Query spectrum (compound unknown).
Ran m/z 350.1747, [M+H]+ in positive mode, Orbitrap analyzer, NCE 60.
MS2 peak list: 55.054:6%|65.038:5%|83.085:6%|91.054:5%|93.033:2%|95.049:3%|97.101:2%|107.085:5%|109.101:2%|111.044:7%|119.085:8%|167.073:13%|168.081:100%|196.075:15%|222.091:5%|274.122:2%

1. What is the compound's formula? C22H23NO3
2. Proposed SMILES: CC12CCC(C(=O)N(c3ccccc3)c3ccccc3)(OC1=O)C2(C)C
